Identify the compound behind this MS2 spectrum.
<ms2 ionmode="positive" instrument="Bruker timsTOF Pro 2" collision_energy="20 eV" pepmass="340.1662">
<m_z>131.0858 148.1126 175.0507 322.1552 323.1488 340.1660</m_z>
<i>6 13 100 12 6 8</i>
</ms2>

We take [M+H]+, so the intact neutral weighs 340.1662 - 1.0073 = 339.1589 Da.
The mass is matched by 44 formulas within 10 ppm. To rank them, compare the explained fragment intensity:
C12H21N9OS -0.2 ppm, 96%
C19H21N3O3 +1.9 ppm, 96%
C14H22ClN7O +4.4 ppm, 96%
C13H22N7O2P +4.9 ppm, 96%
Rather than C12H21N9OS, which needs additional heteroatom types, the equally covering C19H21N3O3 is selected (+1.9 ppm, RDBE 11).
Explaining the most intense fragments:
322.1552 C19H20N3O2+, loss of water (H2O)
175.0507 C9H7N2O2+, loss of C10H15NO
148.1126 C10H14N+, loss of C9H8N2O3
131.0858 C10H11+, loss of C9H11N3O3
With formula C19H21N3O3, the structure that explains the spectrum is CC(NC(=O)c1ccc2[nH]c(=O)n(C)c2c1)C(O)Cc1ccccc1.
Mirror-image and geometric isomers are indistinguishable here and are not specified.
